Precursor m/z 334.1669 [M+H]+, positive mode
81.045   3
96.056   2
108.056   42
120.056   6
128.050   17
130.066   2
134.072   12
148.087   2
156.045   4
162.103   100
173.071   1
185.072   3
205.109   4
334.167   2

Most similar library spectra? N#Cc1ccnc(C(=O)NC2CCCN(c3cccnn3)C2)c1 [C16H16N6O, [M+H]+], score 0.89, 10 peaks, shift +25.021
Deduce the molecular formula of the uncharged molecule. C19H19N5O
Formula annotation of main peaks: 162.103 C9H12N3+, 134.072 C7H8N3+, 128.050 C9H6N+, 120.056 C6H6N3+, 108.056 C5H6N3+
Identify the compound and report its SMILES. O=C(NCC1CCCN1c1cccnn1)c1ccc2ccccc2n1
Instrument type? Bruker timsTOF Pro 2
Energy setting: 40 eV
Collision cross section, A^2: 181.7
